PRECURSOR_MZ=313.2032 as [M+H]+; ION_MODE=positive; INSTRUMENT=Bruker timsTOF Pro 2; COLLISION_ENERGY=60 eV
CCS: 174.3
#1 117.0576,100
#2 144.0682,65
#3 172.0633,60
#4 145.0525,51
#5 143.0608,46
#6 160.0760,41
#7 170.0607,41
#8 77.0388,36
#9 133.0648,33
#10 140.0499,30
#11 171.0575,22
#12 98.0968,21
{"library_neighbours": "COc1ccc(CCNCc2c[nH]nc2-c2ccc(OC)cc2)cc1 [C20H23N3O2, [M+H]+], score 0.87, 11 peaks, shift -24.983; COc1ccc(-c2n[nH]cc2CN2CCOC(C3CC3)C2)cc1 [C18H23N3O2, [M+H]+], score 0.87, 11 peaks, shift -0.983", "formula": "C18H24N4O", "fragments": "172.0633 C10H8N2O+, 144.0682 C9H8N2+, 143.0608 C9H7N2+", "smiles": "COc1ccc(-c2n[nH]cc2CN2CCN(C3CC3)CC2)cc1"}
